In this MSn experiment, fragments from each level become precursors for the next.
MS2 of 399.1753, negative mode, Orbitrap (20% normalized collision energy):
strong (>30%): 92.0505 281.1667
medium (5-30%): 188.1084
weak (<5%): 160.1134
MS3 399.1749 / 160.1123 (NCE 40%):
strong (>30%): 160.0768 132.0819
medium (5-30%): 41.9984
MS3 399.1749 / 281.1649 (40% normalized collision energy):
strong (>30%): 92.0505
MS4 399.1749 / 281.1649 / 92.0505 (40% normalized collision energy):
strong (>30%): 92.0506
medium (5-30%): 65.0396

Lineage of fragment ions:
C22H27N2O3S-, minus C11H13NO3S gives C11H14N-
C22H27N2O3S-, minus C4H6O2S gives C18H21N2O-, minus C12H15NO gives C6H6N-
adduct	[M-H]-
formula	C22H28N2O3S
name	1-(4-tert-butylbenzyl)-1-(1,1-dioxidotetrahydrothiophen-3-yl)-3-phenylurea
smiles	CC(C)(C)c1ccc(CN(C(=O)Nc2ccccc2)C2CCS(=O)(=O)C2)cc1
